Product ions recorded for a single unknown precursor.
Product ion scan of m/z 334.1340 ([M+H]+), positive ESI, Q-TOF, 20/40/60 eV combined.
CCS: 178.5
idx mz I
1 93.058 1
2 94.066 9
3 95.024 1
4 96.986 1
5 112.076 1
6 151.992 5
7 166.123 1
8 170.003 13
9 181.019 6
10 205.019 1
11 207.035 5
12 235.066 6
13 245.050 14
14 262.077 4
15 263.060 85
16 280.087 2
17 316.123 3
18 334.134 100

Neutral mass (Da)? 333.1259
Precursor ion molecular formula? C15H20N5O2S+
Annotate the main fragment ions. 263.060 C11H11N4O2S+; 262.077 C11H12N5OS+; 245.050 C11H9N4OS+; 235.066 C10H11N4OS+; 207.035 C8H7N4OS+; 181.019 C6H5N4OS+; 151.992 C5H2N3OS+; 94.066 C6H8N+
Give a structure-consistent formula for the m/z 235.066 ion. C10H11N4OS+
Mass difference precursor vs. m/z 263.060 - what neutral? C4H9N
Empirical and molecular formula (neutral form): C15H19N5O2S
How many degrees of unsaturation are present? 9
Which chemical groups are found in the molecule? amide, piperidine
Top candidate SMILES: c1(-c2ccon2)nnc(N2CCCC(C(=O)NCC3CC3)C2)s1
